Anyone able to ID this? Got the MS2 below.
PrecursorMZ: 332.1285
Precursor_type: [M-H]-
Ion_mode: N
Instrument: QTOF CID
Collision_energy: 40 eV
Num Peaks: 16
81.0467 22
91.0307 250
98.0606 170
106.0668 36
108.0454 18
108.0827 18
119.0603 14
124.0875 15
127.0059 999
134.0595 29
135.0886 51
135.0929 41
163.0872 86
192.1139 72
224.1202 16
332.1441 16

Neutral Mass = 333.1356
Precursor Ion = C16H19ClN5O-
Formula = C16H20ClN5O
Smiles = C1(CNc2ccncc2Cl)CCC(=O)N(C)C1c1cnn(C)c1
